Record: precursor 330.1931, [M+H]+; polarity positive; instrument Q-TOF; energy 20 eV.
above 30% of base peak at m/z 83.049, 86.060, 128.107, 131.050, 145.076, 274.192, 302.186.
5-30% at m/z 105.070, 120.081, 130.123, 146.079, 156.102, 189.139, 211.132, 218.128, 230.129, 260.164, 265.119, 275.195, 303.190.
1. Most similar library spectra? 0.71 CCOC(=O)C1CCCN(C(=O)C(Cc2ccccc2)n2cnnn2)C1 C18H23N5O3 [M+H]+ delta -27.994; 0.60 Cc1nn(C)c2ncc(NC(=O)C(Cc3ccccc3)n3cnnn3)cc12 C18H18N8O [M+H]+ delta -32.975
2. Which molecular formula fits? C17H23N5O2
3. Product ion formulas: 128.107 C7H14NO+; 86.060 C4H8NO+; 83.049 C5H7O+
4. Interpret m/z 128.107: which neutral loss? C10H10N4O
5. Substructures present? amide, benzene ring
6. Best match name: N-ethyl-N-[(oxolan-3-yl)methyl]-3-phenyl-2-(1H-1,2,3,4-tetrazol-1-yl)propanamide
7. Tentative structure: CCN(CC1CCOC1)C(=O)C(Cc1ccccc1)n1cnnn1
